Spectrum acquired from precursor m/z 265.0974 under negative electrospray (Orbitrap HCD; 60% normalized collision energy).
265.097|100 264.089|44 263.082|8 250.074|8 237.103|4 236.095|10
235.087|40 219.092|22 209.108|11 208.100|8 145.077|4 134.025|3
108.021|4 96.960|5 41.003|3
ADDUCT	[M-H]-
FORMULA	C16H14N2O2
NEUTRAL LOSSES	CH3 (a methyl radical) to 250.074, CO (carbon monoxide) to 237.103, CH2O (formaldehyde) to 235.087
SMILES	Cc1cc2ncc(-c3ccc(O)c(O)c3)nc2cc1C
NAME	Tyrphostin AG1433
